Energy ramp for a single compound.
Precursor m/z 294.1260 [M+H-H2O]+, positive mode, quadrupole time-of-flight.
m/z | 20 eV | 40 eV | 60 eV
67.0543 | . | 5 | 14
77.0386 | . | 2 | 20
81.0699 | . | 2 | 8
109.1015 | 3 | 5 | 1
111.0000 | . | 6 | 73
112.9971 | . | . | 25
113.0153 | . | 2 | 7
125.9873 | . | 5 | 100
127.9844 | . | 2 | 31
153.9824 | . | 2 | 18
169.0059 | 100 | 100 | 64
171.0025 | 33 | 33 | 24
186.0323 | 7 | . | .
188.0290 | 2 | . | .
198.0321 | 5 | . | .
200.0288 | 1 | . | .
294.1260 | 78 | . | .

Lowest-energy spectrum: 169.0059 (C8H6ClO2+) on top. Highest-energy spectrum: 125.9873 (C6H3ClO+) on top.
Molecular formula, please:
C16H22ClNO3
Report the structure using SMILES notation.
COc1cc(Cl)ccc1C(=O)NCC1(O)CCCCCC1
